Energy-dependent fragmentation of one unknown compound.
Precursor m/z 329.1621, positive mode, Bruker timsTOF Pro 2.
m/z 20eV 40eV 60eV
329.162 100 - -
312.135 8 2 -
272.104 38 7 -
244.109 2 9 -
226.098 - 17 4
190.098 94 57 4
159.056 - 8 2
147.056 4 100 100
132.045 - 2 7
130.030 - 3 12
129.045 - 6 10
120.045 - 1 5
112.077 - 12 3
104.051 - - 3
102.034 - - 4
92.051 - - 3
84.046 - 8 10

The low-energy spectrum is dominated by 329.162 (C17H21N4O3+), the high-energy spectrum by 147.056 (C8H7N2O+).
Adduct: [M+H]+
Fragments: 272.104 C14H14N3O3+, 226.098 C13H12N3O+, 190.098 C10H12N3O+, 147.056 C8H7N2O+, 130.030 C8H4NO+, 112.077 C6H10NO+, 84.046 C4H6NO+
Formula: C17H20N4O3
Smiles: O=C(C1CC(=O)N(CC)C1)N(C)Cc1nc2ccccc2c(=O)[nH]1
